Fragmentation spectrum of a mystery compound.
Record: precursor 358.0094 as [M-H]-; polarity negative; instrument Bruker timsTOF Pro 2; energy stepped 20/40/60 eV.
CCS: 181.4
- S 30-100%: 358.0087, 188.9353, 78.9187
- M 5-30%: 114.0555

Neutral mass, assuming [M-H]-: 358.0094 + 1.0073 = 359.0167 Da.
Allowing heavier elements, C14H15BrFNO4 fits at -0.5 ppm (RDBE 7).
Diagnostic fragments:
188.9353 C6H3BrFO-, loss of C8H11NO3
114.0555 C5H8NO2-, loss of C9H6BrFO2
78.9187 Br-, loss of C14H14FNO4; bromide
Fragment-to-structure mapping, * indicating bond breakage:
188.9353 *Oc1ccc(F)cc1Br
114.0555 *N1CCC(C(=O)O)C1
Spectrum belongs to 1-[2-(2-bromo-4-fluorophenoxy)propanoyl]pyrrolidine-3-carboxylic acid (C14H15BrFNO4); structure given as CC(Oc1ccc(F)cc1Br)C(=O)N1CCC(C(=O)O)C1.
